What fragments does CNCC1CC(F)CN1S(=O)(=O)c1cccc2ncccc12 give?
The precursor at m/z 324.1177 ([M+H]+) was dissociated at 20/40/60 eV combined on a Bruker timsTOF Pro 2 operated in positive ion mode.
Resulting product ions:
Peak: 77.0391, Intensity: 29 (C6H5+);
Peak: 88.0563, Intensity: 70 (C4H7FN+);
Peak: 101.0390, Intensity: 81;
Peak: 102.0379, Intensity: 21;
Peak: 128.0499, Intensity: 1000 (C9H6N+);
Peak: 192.0116, Intensity: 46 (C9H6NO2S+);
Peak: 273.0696, Intensity: 23 (C14H13N2O2S+);
Peak: 293.0759, Intensity: 175 (C14H14FN2O2S+);
Peak: 324.1185, Intensity: 654 (C15H19FN3O2S+)
